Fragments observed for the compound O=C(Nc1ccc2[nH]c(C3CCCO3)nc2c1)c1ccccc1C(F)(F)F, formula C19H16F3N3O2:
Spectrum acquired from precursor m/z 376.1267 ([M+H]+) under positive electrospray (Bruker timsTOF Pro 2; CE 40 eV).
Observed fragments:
| m/z | rel. int. | ion |
|---|---|---|
| 169.0768 | 57 |  |
| 173.0214 | 28 | C8H4F3O+ |
| 306.0858 | 34 | C15H11F3N3O+ |
| 318.1028 | 31 | C19H13FN3O+ |
| 345.1097 | 26 | C18H14F3N3O+ |
| 346.1161 | 49 | C18H15F3N3O+ |
| 358.1169 | 100 | C19H15F3N3O+ |
| 376.1278 | 98 | C19H17F3N3O2+ |
CCS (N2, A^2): 190.6
